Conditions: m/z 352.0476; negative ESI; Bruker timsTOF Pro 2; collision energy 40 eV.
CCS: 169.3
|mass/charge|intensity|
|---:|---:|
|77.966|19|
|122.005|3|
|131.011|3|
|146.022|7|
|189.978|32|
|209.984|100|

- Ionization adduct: [M-H]-
- Exact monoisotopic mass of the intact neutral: 353.0545
- Precursor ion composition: C13H13F3NO5S-
- Determine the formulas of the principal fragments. 209.984 C6H3F3NO2S-, 189.978 C6H2F2NO2S-, 77.966 NO2S-
- m/z 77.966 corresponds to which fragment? NO2S-
- From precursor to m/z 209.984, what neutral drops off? C7H10O3
- Which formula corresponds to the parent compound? C13H14F3NO5S
- Count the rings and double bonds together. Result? 6
- Substructures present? carboxylic acid; sulfonamide; benzene ring; aryl fluoride
- Assigned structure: O=C(O)C1(CNS(=O)(=O)c2cc(F)c(F)cc2F)CCOCC1
